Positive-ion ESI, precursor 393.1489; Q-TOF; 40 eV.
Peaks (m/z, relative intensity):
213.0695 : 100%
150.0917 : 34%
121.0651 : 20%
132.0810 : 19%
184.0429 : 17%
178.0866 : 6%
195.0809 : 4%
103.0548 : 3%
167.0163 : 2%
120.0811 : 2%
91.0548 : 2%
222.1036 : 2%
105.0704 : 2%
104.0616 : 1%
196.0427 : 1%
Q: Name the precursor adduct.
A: [M+H]+
Q: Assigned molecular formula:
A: C19H24N2O5S
Q: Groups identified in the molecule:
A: amide; methoxy; sulfonamide; benzene ring
Q: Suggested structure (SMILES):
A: c1ccc(C(C)N(C)C(=O)C(OC)c2cccc(OC)c2)cc1S(N)(=O)=O
